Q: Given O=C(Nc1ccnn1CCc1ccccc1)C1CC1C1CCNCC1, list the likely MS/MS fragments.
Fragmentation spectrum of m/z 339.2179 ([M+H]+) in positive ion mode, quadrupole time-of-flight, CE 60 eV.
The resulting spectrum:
77.0386 : 30 C6H5+
79.0547 : 29 C6H7+
82.0654 : 7 C5H8N+
96.0818 : 10 C6H10N+
103.0548 : 26 C8H7+
105.0708 : 100 C8H9+
108.0814 : 10 C7H10N+
152.1081 : 12 C9H14NO+
CCS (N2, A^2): 181.1
